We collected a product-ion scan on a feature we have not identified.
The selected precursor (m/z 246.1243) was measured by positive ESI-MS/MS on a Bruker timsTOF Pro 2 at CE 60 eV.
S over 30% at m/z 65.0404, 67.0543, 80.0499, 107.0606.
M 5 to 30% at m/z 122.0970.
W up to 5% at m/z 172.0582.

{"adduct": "[M+H-NH3]+", "formula": "C13H18N4O2", "smiles": "CC(Cn1cccn1)(NC(=O)C1CC=CC1)C(N)=O"}
